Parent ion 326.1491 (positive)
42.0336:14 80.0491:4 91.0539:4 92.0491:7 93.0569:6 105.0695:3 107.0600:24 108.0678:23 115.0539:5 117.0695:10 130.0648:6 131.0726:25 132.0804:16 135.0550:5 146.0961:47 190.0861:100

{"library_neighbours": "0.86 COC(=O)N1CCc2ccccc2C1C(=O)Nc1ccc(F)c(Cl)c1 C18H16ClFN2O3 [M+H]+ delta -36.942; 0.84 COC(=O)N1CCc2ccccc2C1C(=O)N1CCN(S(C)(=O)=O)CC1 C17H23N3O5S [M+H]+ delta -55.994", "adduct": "[M+H]+", "neutral_mass": "325.1426", "candidate_formulas": "C15H23ClF3NO (-0.6 ppm), C18H19N3O3 (-2.5 ppm), C9H21FN7O3P (-2.9 ppm), C11H24FN5OS2 (+3.7 ppm), C11H19N9OS (-4.6 ppm); 20 CHNOPSFCl formulas within 5 ppm", "formula": "C18H19N3O3", "smiles": "COC(=O)N1CCc2ccccc2C1C(=O)NCc1ccncc1", "instrument": "Orbitrap ID-X", "collision_energy": "NCE 60"}
